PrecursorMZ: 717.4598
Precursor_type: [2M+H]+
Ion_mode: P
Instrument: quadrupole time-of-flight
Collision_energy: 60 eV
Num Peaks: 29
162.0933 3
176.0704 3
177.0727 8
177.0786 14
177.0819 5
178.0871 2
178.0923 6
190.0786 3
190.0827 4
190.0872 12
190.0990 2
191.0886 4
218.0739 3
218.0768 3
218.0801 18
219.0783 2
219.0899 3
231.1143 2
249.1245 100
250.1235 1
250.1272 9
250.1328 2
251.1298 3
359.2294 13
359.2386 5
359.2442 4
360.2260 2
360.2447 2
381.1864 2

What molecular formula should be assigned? C21H30N2O3
Propose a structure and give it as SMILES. CN(C(=O)COc1ccc(N2CCCC2=O)cc1)C1CCCCCCC1
